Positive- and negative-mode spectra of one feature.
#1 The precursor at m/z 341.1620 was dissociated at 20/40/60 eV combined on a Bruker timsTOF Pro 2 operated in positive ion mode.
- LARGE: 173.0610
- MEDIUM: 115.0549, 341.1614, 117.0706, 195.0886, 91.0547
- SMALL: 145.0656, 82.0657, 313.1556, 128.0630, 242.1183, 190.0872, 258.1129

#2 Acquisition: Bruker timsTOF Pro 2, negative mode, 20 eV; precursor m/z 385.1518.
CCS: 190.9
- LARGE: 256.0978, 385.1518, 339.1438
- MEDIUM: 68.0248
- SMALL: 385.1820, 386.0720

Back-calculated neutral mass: 340.1547 from 341.1620 as [M+H]+, 340.1536 from 385.1518 as [M+HCOO]-.
{"formula": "C18H20N4O3", "fragments": "from the [M+HCOO]- precursor, 339.1438 C18H19N4O3-, 256.0978 C15H14NO3-, 68.0248 C2H2N3-", "smiles": "Cc1c(C(=O)N2CCC(O)(Cn3ccnn3)C2)oc2c(C)cccc12"}
